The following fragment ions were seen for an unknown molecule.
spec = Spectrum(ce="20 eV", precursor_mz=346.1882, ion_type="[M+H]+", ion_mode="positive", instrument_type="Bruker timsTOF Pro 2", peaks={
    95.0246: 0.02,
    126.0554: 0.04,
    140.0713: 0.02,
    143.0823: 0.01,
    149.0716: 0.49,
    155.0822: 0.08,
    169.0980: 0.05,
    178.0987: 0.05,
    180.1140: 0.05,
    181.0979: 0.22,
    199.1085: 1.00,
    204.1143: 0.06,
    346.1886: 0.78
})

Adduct [M+H]+ -> M = 346.1882 - 1.0073 = 345.1809 Da
Candidates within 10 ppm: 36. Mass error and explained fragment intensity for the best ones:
C14H24FN5O4 -0.9 ppm, 100%
C15H28N3O4P -2.4 ppm, 100%
C17H23N5O3 +2.4 ppm, 100%
Parsimony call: C17H23N5O3 (+2.4 ppm, RDBE 9) beats C14H24FN5O4, which covers the fragments equally but needs more heteroatom kinds.
Interpretation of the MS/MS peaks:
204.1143 C11H14N3O+, loss of C6H10N2O2
181.0979 C9H13N2O2+, loss of C8H11N3O
180.1140 C9H14N3O+, loss of C8H10N2O2
178.0987 C9H12N3O+, loss of C8H12N2O2
169.0980 C8H13N2O2+, loss of C9H11N3O
155.0822 C7H11N2O2+, loss of C10H13N3O
149.0716 C8H9N2O+, loss of C9H15N3O2
126.0554 C6H8NO2+, loss of C11H16N4O
Putative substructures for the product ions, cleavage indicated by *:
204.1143 *C1CN(C(=O)c2cnn(CC3CC3)c2)C1
181.0979 *CC(C*)N1CC(C(=O)NC)CC1=O
155.0822 *C(*)N1CC(C(=O)NC)CC1=O
149.0716 *C(=O)c1cnn(CC2CC2)c1
The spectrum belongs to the C17H23N5O3 compound CNC(=O)C1CC(=O)N(C2CN(C(=O)c3cnn(CC4CC4)c3)C2)C1.
